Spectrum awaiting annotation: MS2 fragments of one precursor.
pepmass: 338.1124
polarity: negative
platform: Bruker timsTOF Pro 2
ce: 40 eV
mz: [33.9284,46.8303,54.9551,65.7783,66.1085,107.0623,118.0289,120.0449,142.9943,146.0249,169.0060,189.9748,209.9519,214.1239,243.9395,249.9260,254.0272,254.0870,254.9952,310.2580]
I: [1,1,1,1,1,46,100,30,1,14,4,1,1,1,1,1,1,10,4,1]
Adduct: [M-H]-
Precursor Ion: C16H15F3N3O2-
Formula: C16H16F3N3O2
Groups: amide, benzene ring, pyrimidine, trifluoromethyl
Smiles: Cc1ncc(C(=O)NCc2ccc(OCC(F)(F)F)cc2)c(C)n1
